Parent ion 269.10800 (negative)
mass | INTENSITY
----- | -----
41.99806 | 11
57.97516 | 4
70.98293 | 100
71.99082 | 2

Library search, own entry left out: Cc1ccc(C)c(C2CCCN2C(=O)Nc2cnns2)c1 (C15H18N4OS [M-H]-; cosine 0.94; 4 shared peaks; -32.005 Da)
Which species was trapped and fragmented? [M-H]-
Formula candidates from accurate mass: C9H12F2N8 (-0.1 ppm), C11H18N4O2S (+0.9 ppm), C6H19ClN8S (+4.0 ppm), C8H16F2N4O4 (+4.9 ppm); 12 CHNOPSFCl formulas within 5 ppm
Predicted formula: C11H18N4O2S
Which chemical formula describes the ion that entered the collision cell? C11H17N4O2S-
Which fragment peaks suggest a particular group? 41.99806 = cyanate
What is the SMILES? CC(C)CC1COCCN1C(=O)Nc1cnns1
Which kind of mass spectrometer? Orbitrap ID-X
Energy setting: NCE 60
